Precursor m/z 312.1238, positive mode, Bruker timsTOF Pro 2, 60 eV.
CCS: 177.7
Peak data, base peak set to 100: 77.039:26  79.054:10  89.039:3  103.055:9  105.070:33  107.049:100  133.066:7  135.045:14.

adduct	[M+H]+
formula	C18H17NO4
groups	carboxylic acid; amide; benzene ring
smiles	O=C(O)c1ccc(CNC(=O)C2CCOc3ccccc32)cc1
